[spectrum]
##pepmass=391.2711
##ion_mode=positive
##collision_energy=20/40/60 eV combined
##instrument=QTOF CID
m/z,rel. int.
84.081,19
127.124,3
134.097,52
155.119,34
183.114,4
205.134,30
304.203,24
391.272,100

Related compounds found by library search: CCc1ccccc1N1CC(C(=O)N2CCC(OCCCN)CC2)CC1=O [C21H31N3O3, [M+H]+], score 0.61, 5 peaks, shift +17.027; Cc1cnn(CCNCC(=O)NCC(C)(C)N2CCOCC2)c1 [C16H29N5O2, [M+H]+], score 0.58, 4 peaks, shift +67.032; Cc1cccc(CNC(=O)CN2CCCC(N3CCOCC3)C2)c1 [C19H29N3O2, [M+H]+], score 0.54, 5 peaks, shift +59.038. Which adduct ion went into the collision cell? [M+H]+. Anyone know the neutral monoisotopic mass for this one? 390.2631. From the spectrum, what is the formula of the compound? C21H34N4O3. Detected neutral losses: C4H9NO (morpholine) to 304.203. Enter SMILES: Cc1cccc(NC(=O)CN(C)CC(=O)NCC(C)(C)N2CCOCC2)c1C.
